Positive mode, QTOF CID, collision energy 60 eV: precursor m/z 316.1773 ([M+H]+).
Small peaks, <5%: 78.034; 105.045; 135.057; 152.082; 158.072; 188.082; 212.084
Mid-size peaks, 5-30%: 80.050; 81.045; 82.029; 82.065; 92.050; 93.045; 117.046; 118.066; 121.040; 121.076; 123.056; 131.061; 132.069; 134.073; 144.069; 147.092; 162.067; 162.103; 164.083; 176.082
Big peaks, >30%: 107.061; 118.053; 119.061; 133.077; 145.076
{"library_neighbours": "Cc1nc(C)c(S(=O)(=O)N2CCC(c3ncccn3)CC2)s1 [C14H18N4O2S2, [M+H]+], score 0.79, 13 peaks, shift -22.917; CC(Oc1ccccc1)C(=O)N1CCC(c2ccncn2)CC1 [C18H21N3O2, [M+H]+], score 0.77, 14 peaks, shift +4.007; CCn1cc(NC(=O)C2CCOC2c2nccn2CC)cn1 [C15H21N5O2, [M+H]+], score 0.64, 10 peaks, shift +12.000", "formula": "C16H21N5O2", "fragments": "119.061 C7H7N2+, 118.053 C7H6N2+, 107.061 C6H7N2+", "rdbe": "9", "groups": "methoxy; piperidine; pyrimidine", "smiles": "COCc1nc(OC)cc(N2CCC(c3ncccn3)CC2)n1"}
